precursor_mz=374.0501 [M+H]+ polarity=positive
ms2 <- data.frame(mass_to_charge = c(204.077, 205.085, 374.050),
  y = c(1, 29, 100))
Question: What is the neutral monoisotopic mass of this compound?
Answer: 373.0426
Question: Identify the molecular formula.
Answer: C17H16BrN3O2
Question: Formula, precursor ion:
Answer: C17H17BrN3O2+
Question: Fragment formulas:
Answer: 205.085 C10H11N3O2+
Question: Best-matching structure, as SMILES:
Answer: O=c1[nH]n2c(=O)c3c([nH]c2c1Cc1cccc(Br)c1)CCCC3
Question: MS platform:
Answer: Orbitrap ID-X
Question: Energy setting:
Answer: NCE 20%
